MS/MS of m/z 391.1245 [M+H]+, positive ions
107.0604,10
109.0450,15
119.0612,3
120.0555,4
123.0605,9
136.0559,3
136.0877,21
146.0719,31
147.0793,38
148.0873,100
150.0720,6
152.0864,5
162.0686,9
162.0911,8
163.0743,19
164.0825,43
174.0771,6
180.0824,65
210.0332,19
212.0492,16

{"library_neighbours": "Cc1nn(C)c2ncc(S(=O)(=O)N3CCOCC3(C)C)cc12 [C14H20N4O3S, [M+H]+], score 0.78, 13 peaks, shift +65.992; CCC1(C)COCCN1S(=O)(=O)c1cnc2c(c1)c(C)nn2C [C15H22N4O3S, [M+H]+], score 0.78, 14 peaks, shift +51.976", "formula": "C18H19FN4O3S", "groups": "sulfonamide; benzene ring; pyridine; morpholine; pyrazole; aryl fluoride", "smiles": "Cc1nn(C)c2ncc(S(=O)(=O)N3CCOCC3c3cccc(F)c3)cc12", "instrument": "Bruker timsTOF Pro 2", "collision_energy": "40 eV", "ccs": "181.7"}
